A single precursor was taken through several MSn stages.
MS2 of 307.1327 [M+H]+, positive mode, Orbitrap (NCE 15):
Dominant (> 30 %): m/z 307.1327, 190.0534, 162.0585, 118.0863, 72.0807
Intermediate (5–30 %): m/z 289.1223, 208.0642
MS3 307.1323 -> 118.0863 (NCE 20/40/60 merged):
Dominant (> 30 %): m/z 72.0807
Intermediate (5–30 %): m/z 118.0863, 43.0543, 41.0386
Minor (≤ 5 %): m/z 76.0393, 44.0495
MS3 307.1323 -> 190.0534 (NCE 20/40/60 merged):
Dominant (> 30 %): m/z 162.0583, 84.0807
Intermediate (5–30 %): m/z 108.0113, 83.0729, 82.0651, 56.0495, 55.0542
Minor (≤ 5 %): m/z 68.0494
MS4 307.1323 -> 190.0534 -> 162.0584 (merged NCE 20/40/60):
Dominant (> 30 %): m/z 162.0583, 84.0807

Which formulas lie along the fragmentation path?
C12H23N2O5S+ -(C7H11NO3S)-> C5H12NO2+
C12H23N2O5S+ -(C5H11NO2)-> C7H12NO3S+ -(CO)-> C6H12NO2S+
1. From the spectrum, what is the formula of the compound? C12H22N2O5S
2. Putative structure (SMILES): CCCN(CC(=O)O)C(=O)C1CCN(S(C)(=O)=O)CC1
